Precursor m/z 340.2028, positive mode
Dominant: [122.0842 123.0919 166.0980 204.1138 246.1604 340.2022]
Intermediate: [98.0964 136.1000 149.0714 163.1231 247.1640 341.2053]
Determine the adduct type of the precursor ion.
[M+H]+
Which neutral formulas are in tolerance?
C20H25N3O2 (+2.5 ppm), C19H30ClNO2 (-2.9 ppm), C12H30ClN7S (-4.9 ppm), C14H30ClN3O4 (+9.0 ppm); 29 CHNOPSFCl formulas within 10 ppm
Composition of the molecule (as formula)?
C20H25N3O2
Which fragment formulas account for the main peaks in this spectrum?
246.1604 C14H20N3O+, 166.0980 C8H12N3O+, 122.0842 C7H10N2+
Tentative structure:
O=C(NC1CCC(Oc2ccccc2)CC1)c1cnc2n1CCCC2
Molecule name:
N-[(1r,4r)-4-phenoxycyclohexyl]-5H,6H,7H,8H-imidazo[1,2-a]pyridine-3-carboxamide
MS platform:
Bruker timsTOF Pro 2
Energy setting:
40 eV
CCS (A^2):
197.7
